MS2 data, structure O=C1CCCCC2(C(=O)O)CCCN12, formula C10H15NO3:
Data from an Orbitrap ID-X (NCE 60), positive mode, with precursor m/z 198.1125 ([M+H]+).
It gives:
+++ over 30%: 67.0540 [C5H7+], 124.1120 [C8H14N+], 96.0806 [C6H10N+], 110.0963 [C7H12N+], 152.1070 [C9H14NO+], 134.0964 [C9H12N+], 81.0696 [C6H9+], 79.0540 [C6H7+]. ++ 5 to 30%: 83.0727 [C5H9N+], 109.0885 [C7H11N+], 109.1010 [C8H13+], 82.0649 [C5H8N+], 106.0650 [C7H8N+], 68.0492 [C4H6N+], 80.0492 [C5H6N+], 81.0571 [C5H7N+].
